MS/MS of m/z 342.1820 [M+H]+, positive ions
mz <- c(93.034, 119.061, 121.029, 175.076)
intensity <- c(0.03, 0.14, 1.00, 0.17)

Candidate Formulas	C12H29ClN5O2P (0.0 ppm), C19H23N3O3 (+2.3 ppm), C13H25F2N3O5 (-4.4 ppm), C9H21F6N7 (-4.5 ppm), C19H26ClF2N (+7.4 ppm); 41 CHNOPSFCl formulas within 10 ppm
Formula	C19H23N3O3
Fragments	175.076 C11H11O2+, 121.029 C7H5O2+, 119.061 C7H7N2+, 93.034 C6H5O+
Smiles	COC1CC(c2ncc[nH]2)N(C(=O)c2ccc(OC3CCC3)cc2)C1
Name	2-[(4R)-1-(4-cyclobutoxybenzoyl)-4-methoxypyrrolidin-2-yl]-1H-imidazole
Instrument	Bruker timsTOF Pro 2
Collision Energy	40 eV
Ccs	189.7
